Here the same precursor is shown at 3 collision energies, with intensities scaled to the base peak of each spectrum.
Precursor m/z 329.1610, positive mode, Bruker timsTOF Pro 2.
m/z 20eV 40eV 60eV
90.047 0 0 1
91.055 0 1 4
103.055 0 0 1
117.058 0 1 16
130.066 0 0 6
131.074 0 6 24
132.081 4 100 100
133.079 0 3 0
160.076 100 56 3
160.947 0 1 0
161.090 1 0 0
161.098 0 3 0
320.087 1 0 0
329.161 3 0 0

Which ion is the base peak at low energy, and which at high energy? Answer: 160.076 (C10H10NO+) and 132.081 (C9H10N+), respectively.
adduct	[M+H]+
formula	C17H20N4O3
smiles	Cc1noc(C2CC(O)CN2C(=O)c2ccc3c(c2)N(C)CC3)n1
